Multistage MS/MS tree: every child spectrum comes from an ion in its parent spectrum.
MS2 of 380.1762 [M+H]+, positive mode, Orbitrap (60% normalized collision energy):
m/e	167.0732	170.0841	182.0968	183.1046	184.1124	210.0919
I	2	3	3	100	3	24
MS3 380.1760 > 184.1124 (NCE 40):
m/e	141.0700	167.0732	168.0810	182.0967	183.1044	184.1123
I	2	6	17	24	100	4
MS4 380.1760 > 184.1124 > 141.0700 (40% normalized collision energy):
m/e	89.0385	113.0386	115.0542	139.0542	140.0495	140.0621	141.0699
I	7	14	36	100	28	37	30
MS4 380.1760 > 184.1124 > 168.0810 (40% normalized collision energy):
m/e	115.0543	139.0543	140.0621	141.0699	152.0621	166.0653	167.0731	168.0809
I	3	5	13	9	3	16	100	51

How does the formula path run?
C25H22N3O+ -(C12H8N2O)-> C13H14N+ -(C2H5N)-> C11H9+
C25H22N3O+ -(C12H8N2O)-> C13H14N+ -(CH4)-> C12H10N+
Composition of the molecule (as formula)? C25H21N3O
Q: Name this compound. Wnt-C59
Annotation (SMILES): Cc1cc(-c2ccc(CC(=O)Nc3ccc(-c4cccnc4)cc3)cc2)ccn1
